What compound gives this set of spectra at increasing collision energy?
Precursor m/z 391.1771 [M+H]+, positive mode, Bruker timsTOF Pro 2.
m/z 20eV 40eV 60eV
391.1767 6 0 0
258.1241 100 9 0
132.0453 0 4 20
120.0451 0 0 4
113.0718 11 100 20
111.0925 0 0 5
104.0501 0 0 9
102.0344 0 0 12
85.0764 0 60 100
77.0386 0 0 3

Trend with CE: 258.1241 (C14H16N3O2+) dominant early, 85.0764 (C4H9N2+) dominant late.
Fragment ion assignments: 258.1241 C14H16N3O2+, 132.0453 C8H6NO+, 113.0718 C5H9N2O+, 102.0344 C7H4N+, 85.0764 C4H9N2+. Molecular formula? C22H22N4O3. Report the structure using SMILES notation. N#Cc1cccc(OCCCN2CCNC(=O)C2Cc2nc3ccccc3o2)c1.
